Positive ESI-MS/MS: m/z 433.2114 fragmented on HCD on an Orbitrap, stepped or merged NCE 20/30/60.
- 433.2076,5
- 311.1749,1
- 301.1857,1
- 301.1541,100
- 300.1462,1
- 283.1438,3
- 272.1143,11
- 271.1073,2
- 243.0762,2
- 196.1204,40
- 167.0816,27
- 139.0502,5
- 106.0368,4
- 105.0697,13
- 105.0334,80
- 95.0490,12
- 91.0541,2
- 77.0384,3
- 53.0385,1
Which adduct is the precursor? [M+H]+
Possible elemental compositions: C18H38ClO7P (-0.6 ppm), C21H37ClN2OS2 (+1.2 ppm), C18H29F5N2O4 (-1.4 ppm), C26H28N2O4 (-1.8 ppm), C16H30Cl2N10 (+2.1 ppm); 69 CHNOPSFCl formulas within 5 ppm
Molecular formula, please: C26H28N2O4
What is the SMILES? CCOc1cc(NC(=O)c2ccccc2)c(OCC)cc1NC(=O)CCc1ccccc1
